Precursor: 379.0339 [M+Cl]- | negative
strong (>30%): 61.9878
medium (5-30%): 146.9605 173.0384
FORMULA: C14H14F2N2O4S
PRECURSOR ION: C14H14ClF2N2O4S-
RDBE: 8
SMILES: CCN1C=C(C(=O)OCc2cc(F)cc(F)c2)C(C)=NS1(=O)=O
NAME: 3,5-DIFLUOROBENZYL 2-ETHYL-5-METHYL-2H-1,2,6-THIADIAZINE-4-CARBOXYLATE 1,1-DIOXIDE
INSTRUMENT: Orbitrap ID-X
COLLISION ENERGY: NCE 60
